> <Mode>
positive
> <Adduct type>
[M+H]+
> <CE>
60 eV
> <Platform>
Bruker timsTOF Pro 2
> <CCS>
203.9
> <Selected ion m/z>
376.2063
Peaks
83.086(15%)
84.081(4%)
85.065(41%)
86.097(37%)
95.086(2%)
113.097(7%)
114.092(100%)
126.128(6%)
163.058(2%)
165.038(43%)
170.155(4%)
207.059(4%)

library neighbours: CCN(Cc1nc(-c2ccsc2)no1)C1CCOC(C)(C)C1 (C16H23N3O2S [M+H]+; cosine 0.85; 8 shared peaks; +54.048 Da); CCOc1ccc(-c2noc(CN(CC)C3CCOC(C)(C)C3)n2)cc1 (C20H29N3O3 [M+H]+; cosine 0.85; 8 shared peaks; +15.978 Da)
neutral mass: 375.1980
formula: C20H29N3O2S
fragments: 207.059 C10H11N2OS+, 126.128 C8H16N+, 114.092 C6H12NO+, 113.097 C7H13O+, 86.097 C5H12N+, 85.065 C5H9O+, 84.081 C5H10N+, 83.086 C6H11+
smiles: CCN(Cc1nnc(-c2cc3c(s2)CCCC3)o1)C1CCOC(C)(C)C1
name: N-ethyl-2,2-dimethyl-N-{[5-(4,5,6,7-tetrahydro-1-benzothiophen-2-yl)-1,3,4-oxadiazol-2-yl]methyl}oxan-4-amine
